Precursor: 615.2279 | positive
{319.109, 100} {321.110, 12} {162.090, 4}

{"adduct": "[2M+Na]+", "formula": "C14H20N2O3S", "groups": "carboxylic acid, amide, piperidine, thiazole", "smiles": "Cc1nc(C)c(C(=O)N2CCCCC2CCC(=O)O)s1", "instrument": "Bruker timsTOF Pro 2", "collision_energy": "40 eV", "ccs": "238.8"}
